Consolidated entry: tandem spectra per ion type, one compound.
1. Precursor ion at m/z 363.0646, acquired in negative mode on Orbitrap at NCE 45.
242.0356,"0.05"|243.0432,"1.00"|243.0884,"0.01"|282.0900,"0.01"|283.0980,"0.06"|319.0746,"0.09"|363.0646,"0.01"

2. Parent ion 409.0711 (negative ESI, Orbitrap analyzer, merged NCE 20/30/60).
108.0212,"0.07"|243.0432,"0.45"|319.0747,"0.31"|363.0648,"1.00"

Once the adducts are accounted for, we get 364.0719 from 363.0646 as [M-H]-, 364.0729 from 409.0711 as [M+HCOO]-.
Suggest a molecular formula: C19H13ClN4O2. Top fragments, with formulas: from the [M+HCOO]- precursor, 363.0648 C19H12ClN4O2-; 319.0747 C18H12ClN4-. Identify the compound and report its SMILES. O=C(O)c1cccc(Nc2c(-c3cccc(Cl)c3)nc3cnccn23)c1. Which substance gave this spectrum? 3-{[2-(3-chlorophenyl)imidazo[1,2-a]pyrazin-3-yl]amino}benzoic acid.
